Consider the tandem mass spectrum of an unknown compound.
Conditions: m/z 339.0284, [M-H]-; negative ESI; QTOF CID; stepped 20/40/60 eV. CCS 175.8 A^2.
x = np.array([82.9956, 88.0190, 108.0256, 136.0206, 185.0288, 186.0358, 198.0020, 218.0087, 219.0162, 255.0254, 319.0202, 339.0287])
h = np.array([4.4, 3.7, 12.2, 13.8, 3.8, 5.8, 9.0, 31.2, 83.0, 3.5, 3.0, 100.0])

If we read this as [M-H]-, the neutral should be 339.0284 + 1.0073 = 340.0357 Da.
Mass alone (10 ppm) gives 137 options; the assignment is C14H13FN2O3S2, error +1.5 ppm, RDBE 9.
Annotated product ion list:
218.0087 C11H5FNOS-, loss of C3H7NO2S
198.0020 C11H4NOS-, loss of C3H8FNO2S
136.0206 C7H3FNO-, loss of C7H9NO2S2
108.0256 C6H3FN-, loss of C8H9NO3S2
82.9956 C4H3S-, loss of C10H9FN2O3S
Give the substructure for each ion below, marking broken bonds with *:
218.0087 *c1cc(NC(=O)c2ccsc2)ccc1F
198.0020 *c1ccc(NC(=O)c2ccsc2)cc1*
136.0206 *C(=O)Nc1ccc(F)c(*)c1
108.0256 *Nc1ccc(F)c(*)c1
Taken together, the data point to N-[3-(cyclopropylsulfamoyl)-4-fluorophenyl]thiophene-3-carboxamide (C14H13FN2O3S2; O=C(Nc1ccc(F)c(S(=O)(=O)NC2CC2)c1)c1ccsc1).
